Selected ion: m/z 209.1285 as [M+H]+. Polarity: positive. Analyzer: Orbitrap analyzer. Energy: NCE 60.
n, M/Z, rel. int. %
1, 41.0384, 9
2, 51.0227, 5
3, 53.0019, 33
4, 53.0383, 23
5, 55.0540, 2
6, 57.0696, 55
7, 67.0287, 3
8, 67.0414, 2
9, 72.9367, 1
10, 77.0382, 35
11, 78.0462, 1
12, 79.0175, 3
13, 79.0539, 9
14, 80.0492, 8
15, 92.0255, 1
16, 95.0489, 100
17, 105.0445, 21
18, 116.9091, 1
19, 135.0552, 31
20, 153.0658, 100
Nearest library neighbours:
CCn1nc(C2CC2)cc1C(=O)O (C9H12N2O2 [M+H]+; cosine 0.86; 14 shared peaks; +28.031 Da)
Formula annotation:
C11H16N2O2
What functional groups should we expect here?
carboxylic acid; pyrazole
Structure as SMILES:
CC(C)(C)n1nc(C(=O)O)cc1C1CC1
